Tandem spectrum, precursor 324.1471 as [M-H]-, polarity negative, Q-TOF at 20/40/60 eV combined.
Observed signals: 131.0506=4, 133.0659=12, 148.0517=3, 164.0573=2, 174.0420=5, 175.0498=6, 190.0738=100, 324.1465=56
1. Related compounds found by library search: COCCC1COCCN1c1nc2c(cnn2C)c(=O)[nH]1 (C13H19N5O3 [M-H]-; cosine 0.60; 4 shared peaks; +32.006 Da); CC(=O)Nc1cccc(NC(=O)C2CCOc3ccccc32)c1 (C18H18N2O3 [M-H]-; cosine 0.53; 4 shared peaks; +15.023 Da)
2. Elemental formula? C17H19N5O2
3. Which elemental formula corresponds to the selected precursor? C17H18N5O2-
4. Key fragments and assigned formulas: 190.0738 C8H8N5O-, 174.0420 C7H4N5O-, 133.0659 C9H9O-
5. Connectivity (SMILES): C(c1ccccc1)C1COCCN1c1nc2c(cnn2C)c(=O)[nH]1
